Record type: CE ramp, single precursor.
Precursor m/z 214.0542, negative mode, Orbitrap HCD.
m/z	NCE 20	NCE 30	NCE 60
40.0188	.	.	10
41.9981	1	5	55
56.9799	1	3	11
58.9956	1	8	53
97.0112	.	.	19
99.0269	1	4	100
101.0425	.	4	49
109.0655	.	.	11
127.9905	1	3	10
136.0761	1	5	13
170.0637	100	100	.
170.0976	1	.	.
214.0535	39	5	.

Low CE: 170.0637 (C8H12NOS-) most intense. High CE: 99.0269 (C5H7S-) most intense.
- Adduct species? [M-H]-
- Assigned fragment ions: 170.0637 C8H12NOS-, 136.0761 C8H10NO-, 109.0655 C7H9O-, 101.0425 C5H9S-, 99.0269 C5H7S-, 97.0112 C5H5S-, 58.9956 C2H3S-, 56.9799 C2HS-
- So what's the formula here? C9H13NO3S
- SMILES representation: C12(CCCC1)SCC(C(=O)O)NC2=O
- Which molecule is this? (8S)-10-OXO-6-THIA-9-AZASPIRO[4.5]DECANE-8-CARBOXYLIC ACID
